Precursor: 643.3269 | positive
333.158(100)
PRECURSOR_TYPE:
[2M+Na]+
Q: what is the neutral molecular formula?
C19H22N2O2
Annotated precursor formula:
C38H44N4NaO4+
Which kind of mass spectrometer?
Bruker timsTOF Pro 2
CE:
60 eV
Collision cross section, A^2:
253.0
